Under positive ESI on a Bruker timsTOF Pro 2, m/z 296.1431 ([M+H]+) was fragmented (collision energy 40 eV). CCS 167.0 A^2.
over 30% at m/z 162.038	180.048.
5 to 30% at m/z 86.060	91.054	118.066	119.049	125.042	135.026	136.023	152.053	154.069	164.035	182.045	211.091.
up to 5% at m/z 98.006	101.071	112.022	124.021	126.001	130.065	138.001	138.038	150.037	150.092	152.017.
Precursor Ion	C14H22N3O2S+
Formula	C14H21N3O2S
Rdbe	6
Name	3-[1-(4-cyclopentyl-1,3-thiazol-5-yl)-N-methylformamido]butanamide
Smiles	CC(CC(N)=O)N(C)C(=O)c1scnc1C1CCCC1
